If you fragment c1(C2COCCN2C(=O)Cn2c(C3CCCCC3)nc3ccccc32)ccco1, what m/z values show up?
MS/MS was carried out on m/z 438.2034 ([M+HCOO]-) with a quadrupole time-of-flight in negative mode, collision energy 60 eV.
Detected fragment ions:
131.0606 | 15; 196.1066 | 7; 197.1092 | 37; 198.1165 | 100; 199.1242 | 14; 209.1096 | 11; 213.1426 | 93; 239.1178 | 15
CCS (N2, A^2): 206.3
